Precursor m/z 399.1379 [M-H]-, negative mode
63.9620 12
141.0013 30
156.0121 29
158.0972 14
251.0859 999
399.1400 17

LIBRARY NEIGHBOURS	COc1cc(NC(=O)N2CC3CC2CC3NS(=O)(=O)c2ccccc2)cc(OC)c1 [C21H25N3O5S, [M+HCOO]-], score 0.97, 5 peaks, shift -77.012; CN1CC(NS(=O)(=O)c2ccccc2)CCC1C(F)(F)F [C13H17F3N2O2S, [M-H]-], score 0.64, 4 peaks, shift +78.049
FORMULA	C21H24N2O4S
SMILES	COc1cccc(CC(=O)N2CC3CC2CC3NS(=O)(=O)c2ccccc2)c1
INSTRUMENT	Orbitrap ID-X
COLLISION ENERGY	NCE 45%
